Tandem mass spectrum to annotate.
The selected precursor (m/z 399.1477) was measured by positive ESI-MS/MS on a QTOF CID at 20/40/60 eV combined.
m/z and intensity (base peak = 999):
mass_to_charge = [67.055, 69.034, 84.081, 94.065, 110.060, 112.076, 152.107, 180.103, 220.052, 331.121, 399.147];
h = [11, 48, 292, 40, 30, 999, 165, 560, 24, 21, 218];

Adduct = [M+H]+
Neutral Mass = 398.1397
Formula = C22H23ClN2O3
Groups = amide; benzene ring; piperidine; aryl chloride
Smiles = O=C(Nc1ccccc1Oc1ccccc1Cl)C1CCN(C(=O)C2CC2)CC1
